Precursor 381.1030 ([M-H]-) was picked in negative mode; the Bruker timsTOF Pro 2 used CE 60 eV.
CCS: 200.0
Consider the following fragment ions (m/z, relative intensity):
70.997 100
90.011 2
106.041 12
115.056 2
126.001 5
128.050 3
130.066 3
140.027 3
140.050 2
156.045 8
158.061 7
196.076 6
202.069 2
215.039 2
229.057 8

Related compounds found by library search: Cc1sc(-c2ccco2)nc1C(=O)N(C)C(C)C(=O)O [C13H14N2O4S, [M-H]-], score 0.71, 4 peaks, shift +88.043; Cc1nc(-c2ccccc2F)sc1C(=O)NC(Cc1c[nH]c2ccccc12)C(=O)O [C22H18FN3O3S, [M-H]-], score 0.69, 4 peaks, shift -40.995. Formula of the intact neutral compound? C19H18N4O3S. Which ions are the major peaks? 229.057 C11H9N4S-, 126.001 C5H4NOS-. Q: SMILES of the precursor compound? Cc1nc(-c2cnn(C)c2)sc1C(=O)N1Cc2ccccc2CC1C(=O)O.
